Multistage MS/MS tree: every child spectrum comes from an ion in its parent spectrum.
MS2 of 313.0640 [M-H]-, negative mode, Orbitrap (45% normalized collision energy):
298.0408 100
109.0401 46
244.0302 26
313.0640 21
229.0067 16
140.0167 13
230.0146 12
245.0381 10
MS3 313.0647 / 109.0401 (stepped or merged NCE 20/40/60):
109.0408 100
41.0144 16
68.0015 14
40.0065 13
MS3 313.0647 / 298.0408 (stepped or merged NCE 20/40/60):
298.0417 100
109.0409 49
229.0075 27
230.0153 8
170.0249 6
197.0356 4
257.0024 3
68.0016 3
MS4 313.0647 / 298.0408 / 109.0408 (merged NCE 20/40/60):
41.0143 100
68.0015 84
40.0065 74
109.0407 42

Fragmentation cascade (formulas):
C16H13N2O3S-, minus CH3 gives C15H10N2O3S-
Q: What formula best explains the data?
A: C16H14N2O3S
Q: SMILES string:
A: COc1ccc2oc(-c3csc(NC(=O)C4CC4)n3)cc2c1
